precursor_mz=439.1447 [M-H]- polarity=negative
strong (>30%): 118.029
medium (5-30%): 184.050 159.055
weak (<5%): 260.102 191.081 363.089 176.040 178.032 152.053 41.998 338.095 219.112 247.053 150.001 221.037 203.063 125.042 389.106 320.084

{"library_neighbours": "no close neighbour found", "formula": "C22H24N4O4S", "smiles": "COCCNC(=O)c1c(NC(=O)c2cc(-c3ccccc3O)n[nH]2)sc2c1CCCC2", "instrument": "Orbitrap ID-X", "collision_energy": "NCE 60"}
